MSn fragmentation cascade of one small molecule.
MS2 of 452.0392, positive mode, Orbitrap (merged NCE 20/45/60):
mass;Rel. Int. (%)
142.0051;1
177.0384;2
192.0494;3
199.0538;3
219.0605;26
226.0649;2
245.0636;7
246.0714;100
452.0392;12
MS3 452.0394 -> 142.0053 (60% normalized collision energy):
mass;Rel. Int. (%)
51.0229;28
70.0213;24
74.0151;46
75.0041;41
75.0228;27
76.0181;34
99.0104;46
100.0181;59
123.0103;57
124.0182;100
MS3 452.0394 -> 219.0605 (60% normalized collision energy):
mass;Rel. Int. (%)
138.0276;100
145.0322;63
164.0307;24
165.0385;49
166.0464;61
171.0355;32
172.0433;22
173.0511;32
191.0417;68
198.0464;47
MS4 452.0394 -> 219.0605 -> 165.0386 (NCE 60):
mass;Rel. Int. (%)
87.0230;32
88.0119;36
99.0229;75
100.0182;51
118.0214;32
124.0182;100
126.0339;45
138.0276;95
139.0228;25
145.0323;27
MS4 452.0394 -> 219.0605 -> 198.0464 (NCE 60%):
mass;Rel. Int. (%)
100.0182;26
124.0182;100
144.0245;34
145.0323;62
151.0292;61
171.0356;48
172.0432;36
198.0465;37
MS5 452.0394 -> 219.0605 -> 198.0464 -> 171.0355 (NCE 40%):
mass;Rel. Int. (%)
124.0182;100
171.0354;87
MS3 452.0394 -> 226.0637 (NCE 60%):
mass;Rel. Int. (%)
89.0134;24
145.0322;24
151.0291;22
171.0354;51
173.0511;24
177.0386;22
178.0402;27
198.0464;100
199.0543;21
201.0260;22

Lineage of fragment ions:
C18H13ClF2N5O3S+ -(C12H8F2N4O2S)-> C6H5ClNO+
adduct: [M+H]+
formula: C18H12ClF2N5O3S
class: Organoheterocyclic compounds > Pyridines and derivatives > Pyridinesulfonamides
smiles: COc1ncc(Cl)cc1S(=O)(=O)Nc1ccc(F)c(C#Cc2cnc(N)nc2)c1F
name: GCN2iB
